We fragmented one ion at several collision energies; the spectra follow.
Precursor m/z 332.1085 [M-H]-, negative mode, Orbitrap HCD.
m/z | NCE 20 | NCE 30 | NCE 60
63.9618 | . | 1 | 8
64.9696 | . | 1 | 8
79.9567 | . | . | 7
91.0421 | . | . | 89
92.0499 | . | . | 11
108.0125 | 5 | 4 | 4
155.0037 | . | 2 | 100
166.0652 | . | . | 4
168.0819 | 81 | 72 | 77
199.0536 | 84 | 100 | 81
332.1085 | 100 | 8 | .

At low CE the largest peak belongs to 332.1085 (C16H18N3O3S-); by high CE, 155.0037 (C6H5NO2S-) is largest.
{"fragments": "155.0037 C6H5NO2S-, 92.0499 C6H6N-, 91.0421 C6H5N-", "formula": "C16H19N3O3S", "smiles": "CN(C)S(=O)(=O)N(CC(=O)Nc1ccccc1)c1ccccc1"}
